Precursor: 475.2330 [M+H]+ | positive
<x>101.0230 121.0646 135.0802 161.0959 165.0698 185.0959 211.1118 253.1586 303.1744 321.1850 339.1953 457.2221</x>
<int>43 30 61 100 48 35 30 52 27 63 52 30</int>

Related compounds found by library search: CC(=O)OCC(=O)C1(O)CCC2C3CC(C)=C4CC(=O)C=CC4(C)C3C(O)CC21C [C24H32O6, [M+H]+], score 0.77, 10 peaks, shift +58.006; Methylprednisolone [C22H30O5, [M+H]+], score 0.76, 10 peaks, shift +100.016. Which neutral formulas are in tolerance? C26H34O8 (+0.7 ppm), C13H35N10O5PS (+1.5 ppm), C27H33ClF2N2O (+1.6 ppm), C24H40Cl2N2OS (+4.0 ppm), C28H26N8 (-4.9 ppm); 99 CHNOPSFCl formulas within 5 ppm. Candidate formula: C26H34O8. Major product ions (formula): 339.1953 C22H27O3+; 321.1850 C22H25O2+; 253.1586 C18H21O+; 185.0959 C13H13O+; 165.0698 C13H9+; 161.0959 C11H13O+; 135.0802 C9H11O+; 101.0230 C4H5O3+. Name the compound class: Steroids and steroid derivatives / Pregnane steroids. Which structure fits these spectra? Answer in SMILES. CC1CC2C(C(O)CC3(C)C2CCC3(O)C(=O)COC(=O)CCC(=O)O)C2(C)C=CC(=O)C=C12. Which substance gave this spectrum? Methylprednisolone hemisuccinate. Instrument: Orbitrap ID-X, MSn scans merged into one pseudo-MS2. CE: stepped or merged NCE 15/20/40/60.
